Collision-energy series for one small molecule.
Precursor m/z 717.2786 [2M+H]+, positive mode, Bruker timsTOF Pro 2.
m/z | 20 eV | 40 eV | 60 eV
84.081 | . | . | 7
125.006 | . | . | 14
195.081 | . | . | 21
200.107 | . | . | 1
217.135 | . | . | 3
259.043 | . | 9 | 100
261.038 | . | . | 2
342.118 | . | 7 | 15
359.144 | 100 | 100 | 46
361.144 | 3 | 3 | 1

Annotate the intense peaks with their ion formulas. 342.118 C19H20NO3S+; 259.043 C14H11O3S+; 125.006 C6H5OS+
Predicted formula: C19H22N2O3S
Connectivity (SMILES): c1ccccc1S(=O)(=O)Cc1ccccc1C(=O)N1CCCC(N)C1
